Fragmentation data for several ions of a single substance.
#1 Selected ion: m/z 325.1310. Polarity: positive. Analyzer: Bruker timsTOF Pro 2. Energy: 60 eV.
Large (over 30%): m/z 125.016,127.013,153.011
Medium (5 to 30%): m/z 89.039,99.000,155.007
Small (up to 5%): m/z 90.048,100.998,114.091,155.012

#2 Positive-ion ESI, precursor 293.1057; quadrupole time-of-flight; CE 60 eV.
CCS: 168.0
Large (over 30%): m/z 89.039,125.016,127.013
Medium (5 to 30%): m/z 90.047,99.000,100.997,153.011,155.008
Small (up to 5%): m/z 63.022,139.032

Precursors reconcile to 324.1237 from 325.1310 as [M+H]+; 324.1246 from 293.1057 as [M+H-CH3OH]+.
Suggest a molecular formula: C16H21ClN2O3
Which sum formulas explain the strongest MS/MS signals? from the [M+H-CH3OH]+ precursor, 153.011 C8H6ClO+; 125.016 C7H6Cl+; 90.047 C7H6+; 89.039 C7H5+
SMILES: CNC(=O)C1(COC)CCCN1C(=O)c1cc(C)cc(Cl)c1
Best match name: 1-(3-chloro-5-methylbenzoyl)-2-(methoxymethyl)-N-methylpyrrolidine-2-carboxamide
